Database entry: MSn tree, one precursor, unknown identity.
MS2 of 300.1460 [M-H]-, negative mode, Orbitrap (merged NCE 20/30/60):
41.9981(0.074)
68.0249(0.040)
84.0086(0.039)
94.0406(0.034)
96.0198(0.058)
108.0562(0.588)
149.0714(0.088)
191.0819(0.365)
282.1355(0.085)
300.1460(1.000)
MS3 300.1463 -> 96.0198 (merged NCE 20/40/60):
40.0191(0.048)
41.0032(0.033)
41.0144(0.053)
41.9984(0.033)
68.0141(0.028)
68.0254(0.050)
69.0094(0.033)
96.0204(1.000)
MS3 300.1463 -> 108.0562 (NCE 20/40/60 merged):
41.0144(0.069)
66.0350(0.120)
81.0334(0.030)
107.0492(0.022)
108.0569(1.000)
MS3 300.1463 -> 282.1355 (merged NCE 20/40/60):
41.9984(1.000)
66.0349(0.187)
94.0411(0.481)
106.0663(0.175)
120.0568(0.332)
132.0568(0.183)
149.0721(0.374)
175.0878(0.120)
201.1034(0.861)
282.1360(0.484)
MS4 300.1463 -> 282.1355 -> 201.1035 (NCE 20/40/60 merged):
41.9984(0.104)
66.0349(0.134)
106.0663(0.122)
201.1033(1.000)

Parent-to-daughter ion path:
C15H18N5O2- -(C12H16N2O)-> C3H2N3O-
C15H18N5O2- -(C10H12N2O2)-> C5H6N3-
C15H18N5O2- -(H2O)-> C15H16N5O- -(C3H3N3)-> C12H13N2O-
Question: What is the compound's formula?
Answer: C15H19N5O2
Question: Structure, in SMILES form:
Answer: CCc1cnccc1C(=O)NCC1CCC(c2ncn[nH]2)O1
